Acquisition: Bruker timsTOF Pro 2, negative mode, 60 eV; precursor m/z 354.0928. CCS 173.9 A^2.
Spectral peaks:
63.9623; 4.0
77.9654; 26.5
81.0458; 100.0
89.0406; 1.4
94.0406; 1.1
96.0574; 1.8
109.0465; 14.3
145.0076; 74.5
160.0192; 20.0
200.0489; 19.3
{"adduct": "[M-H]-", "formula": "C15H18FN3O4S", "smiles": "CCC(Cc1ccc(F)cc1)NS(=O)(=O)c1c(C(=O)O)cnn1C"}
